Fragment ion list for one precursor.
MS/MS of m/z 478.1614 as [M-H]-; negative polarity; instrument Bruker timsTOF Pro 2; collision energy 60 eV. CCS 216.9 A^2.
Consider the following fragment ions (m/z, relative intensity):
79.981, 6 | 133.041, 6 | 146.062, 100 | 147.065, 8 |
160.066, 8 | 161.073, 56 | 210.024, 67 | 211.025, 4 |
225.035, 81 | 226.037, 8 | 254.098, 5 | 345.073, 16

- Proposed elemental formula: C26H26FN3O3S
- Tentative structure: O=C1CCc2cc(S(=O)(=O)NC3CN(Cc4ccccc4)CC3c3ccc(F)cc3)ccc2N1
